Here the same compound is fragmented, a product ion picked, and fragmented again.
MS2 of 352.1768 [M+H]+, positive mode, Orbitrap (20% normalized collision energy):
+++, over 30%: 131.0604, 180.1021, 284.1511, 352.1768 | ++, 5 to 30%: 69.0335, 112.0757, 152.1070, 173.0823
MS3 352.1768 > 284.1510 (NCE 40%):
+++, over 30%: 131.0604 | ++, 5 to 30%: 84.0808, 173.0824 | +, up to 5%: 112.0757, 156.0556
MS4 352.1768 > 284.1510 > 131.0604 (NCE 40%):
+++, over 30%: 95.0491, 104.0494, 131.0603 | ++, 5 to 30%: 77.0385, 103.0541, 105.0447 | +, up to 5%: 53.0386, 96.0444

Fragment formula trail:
C19H22N5O2+ -(C4H4O)-> C15H18N5O+ -(C7H11N3O)-> C8H7N2+
FORMULA: C19H21N5O2
SMILES: O=C(C1CC1)N1CCCC(c2nc(Cc3ccc4[nH]ncc4c3)no2)C1
